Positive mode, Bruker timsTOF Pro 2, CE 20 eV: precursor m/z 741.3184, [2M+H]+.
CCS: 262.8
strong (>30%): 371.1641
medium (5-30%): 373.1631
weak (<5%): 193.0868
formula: C17H26N2O5S
smiles: CCOc1ccc(OCC)c(C(=O)N2CCC(NS(C)(=O)=O)CC2)c1
